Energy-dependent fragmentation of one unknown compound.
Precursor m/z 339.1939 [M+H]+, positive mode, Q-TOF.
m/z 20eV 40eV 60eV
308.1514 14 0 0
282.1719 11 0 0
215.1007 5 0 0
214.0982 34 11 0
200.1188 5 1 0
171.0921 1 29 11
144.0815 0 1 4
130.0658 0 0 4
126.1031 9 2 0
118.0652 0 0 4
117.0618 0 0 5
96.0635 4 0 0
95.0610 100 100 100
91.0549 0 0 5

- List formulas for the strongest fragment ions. 308.1514 C17H18N5O+; 214.0982 C12H12N3O+; 171.0921 C11H11N2+; 95.0610 C5H7N2+
- Molecular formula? C18H22N6O
- Suggested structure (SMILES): CN(Cc1cnn(C)c1)C(=O)NCCc1ccn(-c2ccccc2)n1
